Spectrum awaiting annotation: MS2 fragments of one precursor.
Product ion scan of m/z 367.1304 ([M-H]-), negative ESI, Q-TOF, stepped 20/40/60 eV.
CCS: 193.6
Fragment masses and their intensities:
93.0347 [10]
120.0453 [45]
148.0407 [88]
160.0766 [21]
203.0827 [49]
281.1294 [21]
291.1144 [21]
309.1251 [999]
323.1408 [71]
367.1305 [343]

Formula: C20H20N2O5. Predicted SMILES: O=C(O)COc1cccc(CNC(=O)c2ccc(N3CCCC3=O)cc2)c1.
